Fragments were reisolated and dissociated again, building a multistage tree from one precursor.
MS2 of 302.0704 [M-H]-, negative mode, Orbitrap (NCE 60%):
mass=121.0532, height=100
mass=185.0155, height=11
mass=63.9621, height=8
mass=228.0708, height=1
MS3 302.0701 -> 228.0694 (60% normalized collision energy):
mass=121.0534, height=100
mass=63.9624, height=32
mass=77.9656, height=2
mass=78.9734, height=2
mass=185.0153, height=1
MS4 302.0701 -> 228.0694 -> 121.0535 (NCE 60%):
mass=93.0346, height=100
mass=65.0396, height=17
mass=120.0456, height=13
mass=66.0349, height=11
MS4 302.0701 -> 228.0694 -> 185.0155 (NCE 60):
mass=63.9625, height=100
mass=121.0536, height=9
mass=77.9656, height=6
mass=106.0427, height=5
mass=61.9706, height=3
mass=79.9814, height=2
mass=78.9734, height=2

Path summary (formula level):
C12H16NO6S- -(C2H2O3)-> C10H14NO3S- -(C3H7)-> C7H7NO3S-
- Which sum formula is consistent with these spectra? C12H17NO6S
- Structure, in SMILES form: C(ONS(=O)(=O)c1ccc(OC(C)C)c(C)c1)C(=O)O
